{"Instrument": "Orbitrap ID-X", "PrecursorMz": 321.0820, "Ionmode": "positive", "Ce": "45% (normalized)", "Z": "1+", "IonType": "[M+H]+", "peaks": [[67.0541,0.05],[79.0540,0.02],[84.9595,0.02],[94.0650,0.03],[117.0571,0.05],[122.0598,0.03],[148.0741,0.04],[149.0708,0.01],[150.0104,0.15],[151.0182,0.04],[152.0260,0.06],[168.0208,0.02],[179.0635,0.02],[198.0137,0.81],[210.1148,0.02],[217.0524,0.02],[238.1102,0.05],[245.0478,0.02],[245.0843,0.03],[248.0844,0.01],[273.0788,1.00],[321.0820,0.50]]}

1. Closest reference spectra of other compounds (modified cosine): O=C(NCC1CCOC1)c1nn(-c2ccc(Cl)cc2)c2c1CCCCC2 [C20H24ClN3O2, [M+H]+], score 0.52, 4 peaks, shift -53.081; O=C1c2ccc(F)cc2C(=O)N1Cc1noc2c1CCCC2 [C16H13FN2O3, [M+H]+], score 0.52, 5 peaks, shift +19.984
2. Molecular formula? C16H17ClN2OS
3. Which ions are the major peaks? 273.0788 C15H14ClN2O+, 245.0843 C14H14ClN2+, 238.1102 C15H14N2O+
4. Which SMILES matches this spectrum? CSc1nc2c(c(=O)n1-c1cccc(Cl)c1C)CCCC2
